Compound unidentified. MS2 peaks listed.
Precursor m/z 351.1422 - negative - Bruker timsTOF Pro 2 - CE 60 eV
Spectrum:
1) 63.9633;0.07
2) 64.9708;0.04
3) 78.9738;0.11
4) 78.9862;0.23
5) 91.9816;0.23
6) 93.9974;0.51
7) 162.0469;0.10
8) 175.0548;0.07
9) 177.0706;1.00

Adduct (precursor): [M-H]-. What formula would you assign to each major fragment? 177.0706 C6H13N2O2S-, 175.0548 C6H11N2O2S-, 162.0469 C5H10N2O2S-, 93.9974 CH4NO2S-, 91.9816 CH2NO2S-, 78.9862 CH3O2S-, 78.9738 HNO2S-, 63.9633 O2S-. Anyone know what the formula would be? C14H28N2O4S2. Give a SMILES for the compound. N(C1CCCN(S(=O)(=O)CCC2CCCCC2)C1)S(C)(=O)=O.
